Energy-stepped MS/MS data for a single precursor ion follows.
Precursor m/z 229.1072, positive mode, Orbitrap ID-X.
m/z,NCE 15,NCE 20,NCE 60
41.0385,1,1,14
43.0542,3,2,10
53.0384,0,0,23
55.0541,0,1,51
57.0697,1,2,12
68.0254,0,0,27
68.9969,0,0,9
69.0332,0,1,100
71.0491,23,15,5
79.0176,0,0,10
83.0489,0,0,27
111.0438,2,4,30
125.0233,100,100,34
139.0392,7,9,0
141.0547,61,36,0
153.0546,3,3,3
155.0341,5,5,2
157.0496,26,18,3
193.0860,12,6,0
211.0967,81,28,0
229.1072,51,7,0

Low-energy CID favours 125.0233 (C6H5O3+), whereas high-energy CID favours 69.0332 (C4H5O+).
Adduct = [M+H]+
Formula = C11H16O5
Smiles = O(C)c1cc(C(O)C(O)CCC)oc(=O)c1
Name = (1'S,2'R)-LL-P880gamma
